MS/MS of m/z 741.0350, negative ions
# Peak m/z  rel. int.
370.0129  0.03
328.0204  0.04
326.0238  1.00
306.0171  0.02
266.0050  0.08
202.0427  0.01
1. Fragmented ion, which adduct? [2M-H]-
2. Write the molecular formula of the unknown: C13H13ClF3NO4S
3. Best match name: 1-(5-chloro-2-methylbenzenesulfonyl)-3-(trifluoromethyl)pyrrolidine-3-carboxylic acid
4. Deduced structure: Cc1ccc(Cl)cc1S(=O)(=O)N1CCC(C(=O)O)(C(F)(F)F)C1
5. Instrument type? Bruker timsTOF Pro 2
6. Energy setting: 40 eV
7. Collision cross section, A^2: 234.4
